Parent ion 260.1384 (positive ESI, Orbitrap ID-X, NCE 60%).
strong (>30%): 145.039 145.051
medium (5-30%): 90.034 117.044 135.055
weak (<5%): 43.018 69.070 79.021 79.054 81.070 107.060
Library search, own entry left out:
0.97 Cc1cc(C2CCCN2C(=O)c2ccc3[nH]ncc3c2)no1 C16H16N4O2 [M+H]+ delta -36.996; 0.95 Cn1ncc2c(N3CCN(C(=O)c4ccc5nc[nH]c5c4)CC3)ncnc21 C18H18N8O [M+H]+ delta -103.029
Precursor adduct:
[M+H]+
Identify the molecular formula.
C14H17N3O2
What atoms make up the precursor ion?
C14H18N3O2+
Note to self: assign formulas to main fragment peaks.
145.039 C8H5N2O+, 117.044 C7H5N2+, 90.034 C6H4N+
Library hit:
methanone,[4-(hydroxymethyl)-1-piperidinyl]-1h-indazol-5-yl-
Compound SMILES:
O=C(c1ccc2[nH]ncc2c1)N1CCC(CO)CC1
